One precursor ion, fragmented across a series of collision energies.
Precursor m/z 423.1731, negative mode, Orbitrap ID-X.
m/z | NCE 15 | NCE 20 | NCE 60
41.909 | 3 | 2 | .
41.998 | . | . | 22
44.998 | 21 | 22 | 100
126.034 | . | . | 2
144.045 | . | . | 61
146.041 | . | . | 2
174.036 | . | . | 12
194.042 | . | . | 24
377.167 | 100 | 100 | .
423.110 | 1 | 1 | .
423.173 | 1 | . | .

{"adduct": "[M+HCOO]-", "fragments": "377.167 C20H23F2N2O3-, 174.036 C10H5FNO-, 144.045 C9H6NO-, 41.998 CNO-", "formula": "C20H24F2N2O3", "class": "Organoheterocyclic compounds > Quinolines and derivatives > Quinoline carboxamides", "smiles": "CC(C)(O)C1CCC(NC(=O)c2cnc3cc(OC(F)F)ccc3c2)CC1", "name": "HPGDS inhibitor 2"}
